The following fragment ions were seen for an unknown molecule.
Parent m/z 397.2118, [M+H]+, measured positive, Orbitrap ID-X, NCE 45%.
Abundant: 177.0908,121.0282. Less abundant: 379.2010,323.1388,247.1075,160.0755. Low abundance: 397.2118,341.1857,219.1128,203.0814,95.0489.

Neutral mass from [M+H]+: 397.2118 - 1.0073 = 396.2045 Da.
Tolerance 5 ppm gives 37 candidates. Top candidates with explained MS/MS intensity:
C23H28N2O4 -1.0 ppm, 100%
C18H29ClN6O2 +1.2 ppm, 100%
C17H29N6O3P +1.6 ppm, 100%
C16H28N8O2S -2.7 ppm, 89%
C16H25FN8O3 +2.9 ppm, 93%
Rather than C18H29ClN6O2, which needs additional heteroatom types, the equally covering C23H28N2O4 is selected (-1.0 ppm, RDBE 11).
The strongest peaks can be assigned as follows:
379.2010 C23H27N2O3+, loss of water (H2O)
323.1388 C19H19N2O3+, loss of C4H10O
247.1075 C13H15N2O3+, loss of C10H14O
177.0908 C11H13O2+, loss of C12H16N2O2
121.0282 C7H5O2+, loss of C16H24N2O2
Formula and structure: C23H28N2O4; CCCCOc1ccc(C(=O)Nc2ccc(OC)c(N3CCCCC3=O)c2)cc1
